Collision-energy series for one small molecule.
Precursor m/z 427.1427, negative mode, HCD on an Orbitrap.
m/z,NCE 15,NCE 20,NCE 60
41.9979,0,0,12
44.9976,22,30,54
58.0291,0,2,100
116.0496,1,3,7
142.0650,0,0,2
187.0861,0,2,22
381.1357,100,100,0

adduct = [M+HCOO]-
fragments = 381.1357 C22H22ClN2O2-, 41.9979 CNO-
formula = C22H23ClN2O2
smiles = O=C(CCc1c[nH]c2ccccc12)N1CCC(O)(c2ccc(Cl)cc2)CC1
